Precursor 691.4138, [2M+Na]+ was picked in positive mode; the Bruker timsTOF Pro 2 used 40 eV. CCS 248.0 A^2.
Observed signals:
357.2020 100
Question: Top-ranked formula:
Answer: C16H26N6O2
Question: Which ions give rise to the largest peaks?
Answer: 357.2020 C16H26N6NaO2+
